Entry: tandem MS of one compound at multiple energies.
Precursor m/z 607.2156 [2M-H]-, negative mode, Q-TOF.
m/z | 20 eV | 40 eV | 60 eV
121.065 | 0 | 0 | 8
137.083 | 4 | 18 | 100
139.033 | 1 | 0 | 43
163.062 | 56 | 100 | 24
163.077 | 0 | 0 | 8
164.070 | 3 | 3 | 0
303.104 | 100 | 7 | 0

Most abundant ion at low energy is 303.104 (C13H15N6OS-); at high energy it is 137.083 (C6H9N4-).
FRAGMENTS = 303.104 C13H15N6OS-, 139.033 C6H7N2S-, 137.083 C6H9N4-
FORMULA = C13H16N6OS
SMILES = O=C(NCc1nc(C2CC2)n[nH]1)Nc1nc2c(s1)CCC2
NAME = 1-{4H,5H,6H-cyclopenta[d][1,3]thiazol-2-yl}-3-[(3-cyclopropyl-1H-1,2,4-triazol-5-yl)methyl]urea
